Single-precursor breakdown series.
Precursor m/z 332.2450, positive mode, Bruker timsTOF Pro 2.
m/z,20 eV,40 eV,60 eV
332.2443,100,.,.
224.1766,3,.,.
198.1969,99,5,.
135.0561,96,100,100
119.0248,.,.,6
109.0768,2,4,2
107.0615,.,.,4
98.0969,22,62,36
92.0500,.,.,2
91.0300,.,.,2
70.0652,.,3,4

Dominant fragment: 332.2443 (C18H30N5O+) at low energy, 135.0561 (C7H7N2O+) at high energy.
1. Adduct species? [M+H]+
2. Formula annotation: C18H29N5O
3. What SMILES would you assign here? Cc1ccc(NC(=O)NC2CCN(C3CCN(C)CC3)CC2)cn1
